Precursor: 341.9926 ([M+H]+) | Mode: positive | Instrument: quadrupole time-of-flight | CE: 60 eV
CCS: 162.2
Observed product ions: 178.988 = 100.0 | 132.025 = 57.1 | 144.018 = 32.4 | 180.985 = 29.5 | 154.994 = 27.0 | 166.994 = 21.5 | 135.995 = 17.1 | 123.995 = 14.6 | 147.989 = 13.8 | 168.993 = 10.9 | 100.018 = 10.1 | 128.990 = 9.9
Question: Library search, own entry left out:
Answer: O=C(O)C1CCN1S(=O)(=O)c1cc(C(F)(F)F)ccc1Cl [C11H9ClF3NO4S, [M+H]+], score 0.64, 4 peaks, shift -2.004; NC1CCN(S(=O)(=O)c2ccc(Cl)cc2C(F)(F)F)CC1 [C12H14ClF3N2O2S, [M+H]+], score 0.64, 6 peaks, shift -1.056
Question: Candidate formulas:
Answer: C17H3F3NO2P (-0.1 ppm), C10H7ClF3N3O3S (+1.3 ppm), C11H2F3N5O3S (+6.7 ppm); 97 CHNOPSFCl formulas within 10 ppm
Question: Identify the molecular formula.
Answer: C10H7ClF3N3O3S
Question: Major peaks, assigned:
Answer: 178.988 C7H3ClF3+
Question: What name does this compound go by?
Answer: 4-chloro-N-(5-methyl-1,2,4-oxadiazol-3-yl)-2-(trifluoromethyl)benzene-1-sulfonamide
Question: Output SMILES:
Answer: Cc1nc(NS(=O)(=O)c2ccc(Cl)cc2C(F)(F)F)no1
